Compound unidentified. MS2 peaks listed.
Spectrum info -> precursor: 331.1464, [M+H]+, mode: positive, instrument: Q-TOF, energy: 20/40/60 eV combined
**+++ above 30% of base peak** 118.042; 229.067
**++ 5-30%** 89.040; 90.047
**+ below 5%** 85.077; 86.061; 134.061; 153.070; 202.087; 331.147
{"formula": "C18H19FN2O3", "smiles": "NC(=O)CCCNC(=O)c1cccc(COc2cccc(F)c2)c1"}
